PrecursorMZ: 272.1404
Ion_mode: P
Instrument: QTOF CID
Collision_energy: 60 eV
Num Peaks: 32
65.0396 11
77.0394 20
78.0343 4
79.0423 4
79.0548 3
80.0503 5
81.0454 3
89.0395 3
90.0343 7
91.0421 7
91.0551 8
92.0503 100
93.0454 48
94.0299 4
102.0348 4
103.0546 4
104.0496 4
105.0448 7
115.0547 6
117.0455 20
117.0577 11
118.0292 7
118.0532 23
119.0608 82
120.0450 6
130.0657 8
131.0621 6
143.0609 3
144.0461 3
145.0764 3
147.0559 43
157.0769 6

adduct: [M+H]+
formula: C15H17N3O2
smiles: C(=C)CN(CC=C)C(=O)Cn1ccc(-c2ccco2)n1
